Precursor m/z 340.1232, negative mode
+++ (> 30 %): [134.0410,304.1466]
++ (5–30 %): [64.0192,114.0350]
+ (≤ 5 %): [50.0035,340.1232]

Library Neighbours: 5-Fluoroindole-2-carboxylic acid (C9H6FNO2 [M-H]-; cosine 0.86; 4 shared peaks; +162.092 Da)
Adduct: [M+Cl]-
Formula: C16H20FN3O2
Fragments: 304.1466 C16H19FN3O2-; 134.0410 C8H5FN-; 114.0350 C8H4N-; 64.0192 C4H2N-
Neutral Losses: ClH (hydrogen chloride) to 304.1466
Smiles: c1(F)ccc2[nH]c(C(=O)NCCCN3CCOCC3)cc2c1
Instrument: Orbitrap ID-X, MSn scans merged into one pseudo-MS2
Collision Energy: NCE 15/20/40/60 merged
